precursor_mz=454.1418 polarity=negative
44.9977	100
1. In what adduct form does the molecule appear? [M+HCOO]-
2. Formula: C22H20FN3O4
3. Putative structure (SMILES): O=C(c1ccc(-c2nc3ccc(F)cc3o2)cc1)N1CCN(C(=O)C2(O)CC2)CC1
4. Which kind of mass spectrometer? Orbitrap ID-X
5. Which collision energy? NCE 20%
